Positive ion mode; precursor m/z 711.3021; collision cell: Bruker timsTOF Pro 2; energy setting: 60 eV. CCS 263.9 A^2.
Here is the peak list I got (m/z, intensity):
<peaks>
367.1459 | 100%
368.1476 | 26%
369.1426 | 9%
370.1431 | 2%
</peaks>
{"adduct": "[2M+Na]+", "formula": "C19H24N2O2S"}
